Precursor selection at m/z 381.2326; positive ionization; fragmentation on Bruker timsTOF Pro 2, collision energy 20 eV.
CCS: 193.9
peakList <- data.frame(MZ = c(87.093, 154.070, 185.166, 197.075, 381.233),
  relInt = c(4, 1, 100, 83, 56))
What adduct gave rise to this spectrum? [M+H]+
Formulas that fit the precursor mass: C19H32N4O2S (+1.9 ppm), C21H30F2N2O2 (-5.8 ppm), C24H32N2S (-8.7 ppm); 39 CHNOPSFCl formulas within 10 ppm
Predicted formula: C19H32N4O2S
What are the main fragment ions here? 197.075 C9H13N2OS+, 185.166 C10H21N2O+, 87.093 C4H11N2+
Functional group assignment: tertiary amine; urea; thiazole
Q: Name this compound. N-[2-(4-ethyl-5-methyl-1,3-thiazol-2-yl)ethyl]-7-methyl-3-oxa-7,10-diazaspiro[5.6]dodecane-10-carboxamide
Compound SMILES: CCc1nc(CCNC(=O)N2CCN(C)C3(CCOCC3)CC2)sc1C
